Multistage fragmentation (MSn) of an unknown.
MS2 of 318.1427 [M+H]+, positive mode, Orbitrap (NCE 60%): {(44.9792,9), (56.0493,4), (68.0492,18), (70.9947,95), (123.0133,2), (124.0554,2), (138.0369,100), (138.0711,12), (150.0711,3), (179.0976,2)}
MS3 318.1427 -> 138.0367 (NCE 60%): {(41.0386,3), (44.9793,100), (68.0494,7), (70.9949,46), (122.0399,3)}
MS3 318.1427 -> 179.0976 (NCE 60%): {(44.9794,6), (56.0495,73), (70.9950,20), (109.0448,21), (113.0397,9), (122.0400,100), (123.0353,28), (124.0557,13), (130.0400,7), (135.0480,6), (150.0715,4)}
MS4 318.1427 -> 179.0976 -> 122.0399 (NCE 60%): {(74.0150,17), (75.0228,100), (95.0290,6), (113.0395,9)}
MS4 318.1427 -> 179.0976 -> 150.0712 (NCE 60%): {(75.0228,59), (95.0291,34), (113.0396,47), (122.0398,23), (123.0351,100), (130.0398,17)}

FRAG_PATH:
C17H21FN3S+ -(C10H13FN2)-> C7H8NS+
C17H21FN3S+ -(C7H9NS)-> C10H12FN2+ -(C3H7N)-> C7H5FN+
C17H21FN3S+ -(C7H9NS)-> C10H12FN2+ -(CH3N)-> C9H9FN+
Q: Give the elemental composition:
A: C17H20FN3S
Q: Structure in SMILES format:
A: Fc1ccccc1N1CCN(Cc2csc(C3CC3)n2)CC1
